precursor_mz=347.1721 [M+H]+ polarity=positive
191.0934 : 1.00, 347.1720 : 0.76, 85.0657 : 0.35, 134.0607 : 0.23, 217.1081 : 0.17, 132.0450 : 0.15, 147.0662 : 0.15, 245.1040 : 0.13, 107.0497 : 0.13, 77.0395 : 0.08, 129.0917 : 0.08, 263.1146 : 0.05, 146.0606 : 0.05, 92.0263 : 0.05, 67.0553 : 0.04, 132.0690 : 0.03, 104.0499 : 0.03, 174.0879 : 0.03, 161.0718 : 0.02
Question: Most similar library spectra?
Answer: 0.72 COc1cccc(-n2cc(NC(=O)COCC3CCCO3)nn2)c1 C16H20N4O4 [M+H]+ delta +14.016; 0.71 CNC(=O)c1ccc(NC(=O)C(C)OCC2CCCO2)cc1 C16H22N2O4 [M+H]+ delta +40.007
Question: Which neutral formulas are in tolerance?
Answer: C14H23FN4O5 (-1.2 ppm), C17H22N4O4 (+2.1 ppm), C11H27ClN4O6 (+8.4 ppm); 54 CHNOPSFCl formulas within 10 ppm
Question: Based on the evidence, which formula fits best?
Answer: C17H22N4O4
Question: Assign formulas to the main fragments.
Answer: 245.1040 C12H13N4O2+, 217.1081 C11H13N4O+, 191.0934 C9H11N4O+, 147.0662 C7H7N4+, 85.0657 C5H9O+
Question: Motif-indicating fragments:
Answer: 77.0395 = phenyl
Question: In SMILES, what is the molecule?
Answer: COc1cccc(-n2cc(NC(=O)C(C)OCC3CCCO3)nn2)c1
Question: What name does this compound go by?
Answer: N-[1-(3-methoxyphenyl)-1H-1,2,3-triazol-4-yl]-2-[(oxolan-2-yl)methoxy]propanamide
Question: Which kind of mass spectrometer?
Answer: Bruker timsTOF Pro 2
Question: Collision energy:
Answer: 20/40/60 eV combined
Question: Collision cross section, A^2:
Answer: 184.8
